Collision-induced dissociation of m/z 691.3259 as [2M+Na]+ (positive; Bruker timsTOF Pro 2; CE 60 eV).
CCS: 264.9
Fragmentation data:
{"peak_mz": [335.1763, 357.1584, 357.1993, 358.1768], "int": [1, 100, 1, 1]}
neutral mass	334.1681
formula	C21H22N2O2
fragments	357.1584 C21H22N2NaO2+
